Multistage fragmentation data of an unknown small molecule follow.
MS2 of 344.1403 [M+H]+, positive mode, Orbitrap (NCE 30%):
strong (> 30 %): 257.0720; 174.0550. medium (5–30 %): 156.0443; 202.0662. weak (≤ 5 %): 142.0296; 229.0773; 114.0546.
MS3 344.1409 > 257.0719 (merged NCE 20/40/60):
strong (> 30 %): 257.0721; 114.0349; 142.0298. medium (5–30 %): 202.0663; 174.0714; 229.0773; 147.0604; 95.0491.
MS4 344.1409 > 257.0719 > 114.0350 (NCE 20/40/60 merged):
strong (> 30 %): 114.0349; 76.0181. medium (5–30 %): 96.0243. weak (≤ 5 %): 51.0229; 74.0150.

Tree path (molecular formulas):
C18H19FN3O3+ -(C4H9NO)-> C14H10FN2O2+
{"formula": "C18H18FN3O3", "smiles": "Cc1ccc(NC(=O)c2ccc(F)cn2)cc1C(=O)N1CCOCC1", "name": "5-fluoro-N-[4-methyl-3-(morpholine-4-carbonyl)phenyl]pyridine-2-carboxamide"}
